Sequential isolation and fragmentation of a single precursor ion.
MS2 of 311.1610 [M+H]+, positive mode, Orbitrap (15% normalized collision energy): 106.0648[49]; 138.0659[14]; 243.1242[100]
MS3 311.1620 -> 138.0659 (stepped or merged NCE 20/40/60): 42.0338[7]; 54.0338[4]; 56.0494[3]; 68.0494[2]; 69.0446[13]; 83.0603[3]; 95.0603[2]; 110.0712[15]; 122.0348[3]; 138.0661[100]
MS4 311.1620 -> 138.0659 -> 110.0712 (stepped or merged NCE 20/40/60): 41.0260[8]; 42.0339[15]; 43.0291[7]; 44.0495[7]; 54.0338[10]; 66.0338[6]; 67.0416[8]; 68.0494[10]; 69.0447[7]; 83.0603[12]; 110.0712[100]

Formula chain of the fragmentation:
C16H19N6O+ -(C10H11N3)-> C6H8N3O+ -(CO)-> C5H8N3+
1. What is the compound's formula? C16H18N6O
2. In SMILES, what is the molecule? Cc1cc(NC(=O)Nc2ccc(Cn3ccnc3)cc2)nn1C
